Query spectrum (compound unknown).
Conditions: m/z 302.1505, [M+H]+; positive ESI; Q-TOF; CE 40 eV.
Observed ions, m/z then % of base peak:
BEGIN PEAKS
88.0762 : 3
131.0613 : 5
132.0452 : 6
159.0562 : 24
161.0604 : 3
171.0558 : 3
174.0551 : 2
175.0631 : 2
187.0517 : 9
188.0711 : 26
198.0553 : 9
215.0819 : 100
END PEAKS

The [M+H]+ assignment implies a neutral mass of 302.1505 - 1.0073 = 301.1432 Da.
Against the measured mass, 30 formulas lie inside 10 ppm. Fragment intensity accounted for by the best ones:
C8H21ClFN7O2 +1.0 ppm, 92%
C16H19N3O3 +1.9 ppm, 100%
C8H23N5O5S +4.1 ppm, 92%
C9H16FN9O2 +7.1 ppm, 87%
Most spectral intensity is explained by C16H19N3O3; it sits at +1.9 ppm with RDBE 9.
Assign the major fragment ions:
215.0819 C12H11N2O2+, loss of C4H9NO
198.0553 C12H8NO2+, loss of C4H12N2O
187.0517 C10H7N2O2+, loss of C6H13NO
159.0562 C9H7N2O+, loss of C7H13NO2
131.0613 C8H7N2+, loss of C8H13NO3
Interpreted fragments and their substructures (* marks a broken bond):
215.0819 *Cc1c[nH]nc1-c1ccc2c(c1)OCCO2
Answer: C16H19N3O3, OC1CCN(Cc2c[nH]nc2-c2ccc3c(c2)OCCO3)C1
